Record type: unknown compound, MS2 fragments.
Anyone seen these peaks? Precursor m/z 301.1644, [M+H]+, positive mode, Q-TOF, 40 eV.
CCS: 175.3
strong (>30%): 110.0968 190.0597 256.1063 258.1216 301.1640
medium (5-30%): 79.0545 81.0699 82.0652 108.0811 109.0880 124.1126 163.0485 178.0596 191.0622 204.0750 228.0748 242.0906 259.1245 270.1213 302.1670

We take [M+H]+, so the intact neutral weighs 301.1644 - 1.0073 = 300.1571 Da.
formula_candidates=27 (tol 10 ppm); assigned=C14H19F3N4; error=+3.1 ppm; rdbe=6
Peak-by-peak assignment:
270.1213 C13H15F3N3+, loss of methylamine (CH5N)
258.1216 C12H15F3N3+, loss of C2H5N
256.1063 C12H13F3N3+, loss of C2H7N
242.0906 C11H11F3N3+, loss of C3H9N
204.0750 C8H9F3N3+, loss of C6H11N
190.0597 C7H7F3N3+, loss of C7H13N
178.0596 C6H7F3N3+, loss of C8H13N
124.1126 C8H14N+, loss of C6H6F3N3
110.0968 C7H12N+, loss of C7H8F3N3
Likely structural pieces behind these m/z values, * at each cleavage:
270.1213 *CCC1CN(c2nc(C)cc(C(F)(F)F)n2)CC1C*
204.0750 *CN(C*)c1nc(C)cc(C(F)(F)F)n1
178.0596 *N(*)c1nc(C)cc(C(F)(F)F)n1
124.1126 *CC1CCN(C)CC1C*
What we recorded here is rac-2-[(3aR,7aR)-5-methyl-octahydro-1H-pyrrolo[3,4-c]pyridin-2-yl]-4-methyl-6-(trifluoromethyl)pyrimidine, with formula C14H19F3N4 and SMILES Cc1cc(C(F)(F)F)nc(N2CC3CCN(C)CC3C2)n1.
